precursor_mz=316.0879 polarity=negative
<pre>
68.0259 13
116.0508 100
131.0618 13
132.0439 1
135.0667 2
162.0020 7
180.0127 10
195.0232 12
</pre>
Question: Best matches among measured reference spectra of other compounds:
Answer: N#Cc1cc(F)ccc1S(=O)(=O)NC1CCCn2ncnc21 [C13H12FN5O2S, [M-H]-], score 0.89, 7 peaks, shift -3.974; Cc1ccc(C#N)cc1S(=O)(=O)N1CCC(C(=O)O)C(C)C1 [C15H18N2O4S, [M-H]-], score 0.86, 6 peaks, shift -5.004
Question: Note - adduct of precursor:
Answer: [M-H]-
Question: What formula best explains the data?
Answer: C14H15N5O2S
Question: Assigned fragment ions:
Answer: 195.0232 C8H7N2O2S-, 180.0127 C8H6NO2S-, 162.0020 C8H4NOS-, 116.0508 C8H6N-, 68.0259 C2H2N3-
Question: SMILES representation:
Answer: Cc1ccc(C#N)cc1S(=O)(=O)NC1CCCn2ncnc21
Question: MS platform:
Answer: Bruker timsTOF Pro 2
Question: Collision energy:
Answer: 40 eV
Question: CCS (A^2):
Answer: 169.5
